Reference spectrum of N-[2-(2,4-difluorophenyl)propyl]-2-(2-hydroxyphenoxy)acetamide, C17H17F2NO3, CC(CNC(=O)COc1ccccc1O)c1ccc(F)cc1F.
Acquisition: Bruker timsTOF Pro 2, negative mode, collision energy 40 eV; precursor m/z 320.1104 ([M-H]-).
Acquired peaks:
strong (>30%): 108.021 [C6H4O2-] 109.029 [C6H5O2-] 123.046 [C7H7O2-] 149.024 [C8H5O3-]
medium (5-30%): 81.034 [C5H5O-] 121.030 [C7H5O2-] 148.056 [C9H7FN-] 150.073 [C9H9FN-]
Collision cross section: 169.1
